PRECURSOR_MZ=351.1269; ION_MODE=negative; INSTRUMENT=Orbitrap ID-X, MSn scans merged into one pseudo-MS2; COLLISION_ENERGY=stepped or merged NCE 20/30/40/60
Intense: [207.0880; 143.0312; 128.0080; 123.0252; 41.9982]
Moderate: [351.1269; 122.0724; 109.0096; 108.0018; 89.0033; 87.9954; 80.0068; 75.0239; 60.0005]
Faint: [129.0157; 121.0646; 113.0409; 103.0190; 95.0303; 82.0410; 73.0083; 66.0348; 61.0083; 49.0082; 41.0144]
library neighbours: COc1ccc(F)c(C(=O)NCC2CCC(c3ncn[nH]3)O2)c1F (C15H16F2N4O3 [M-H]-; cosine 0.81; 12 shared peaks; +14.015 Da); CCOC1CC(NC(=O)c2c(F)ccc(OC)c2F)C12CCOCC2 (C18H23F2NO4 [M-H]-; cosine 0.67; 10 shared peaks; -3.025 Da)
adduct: [M-H]-
candidate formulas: C20H21N2O2P (+0.3 ppm), C16H18F2N4O3 (-1.5 ppm), C19H17FN4O2 (+1.8 ppm), C15H22F2O7 (+2.3 ppm), C19H20N4OS (-4.6 ppm); 41 CHNOPSFCl formulas within 5 ppm
formula: C16H18F2N4O3
fragments: 207.0880 C9H11N4O2-, 143.0312 C7H5F2O-, 128.0080 C6H2F2O-, 123.0252 C7H4FO-, 122.0724 C6H8N3-, 109.0096 C6H2FO-, 41.9982 CNO-
smiles: COc1ccc(F)c(C(=O)NCC2CCC(c3n[nH]c(C)n3)O2)c1F
